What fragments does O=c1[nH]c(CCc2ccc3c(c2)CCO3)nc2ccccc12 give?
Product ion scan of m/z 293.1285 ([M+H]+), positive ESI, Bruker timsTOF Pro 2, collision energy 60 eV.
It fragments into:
peak 77.039 I=42 | peak 79.054 I=39 | peak 91.055 I=2 |
peak 103.054 I=31 | peak 105.070 I=48 | peak 115.054 I=6 |
peak 118.041 I=2 | peak 133.065 I=100
Collision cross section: 166.1
